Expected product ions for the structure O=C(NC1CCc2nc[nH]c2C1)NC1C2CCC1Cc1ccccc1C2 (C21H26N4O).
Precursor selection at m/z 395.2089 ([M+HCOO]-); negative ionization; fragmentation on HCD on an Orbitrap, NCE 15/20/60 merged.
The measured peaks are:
> 30 %	349.204 44.998
5–30 %	118.041 [C6H4N3-] 327.104 41.998 [CNO-] 119.061 [C7H7N2-] 136.087 [C7H10N3-]
≤ 5 %	81.045 [C4H5N2-]
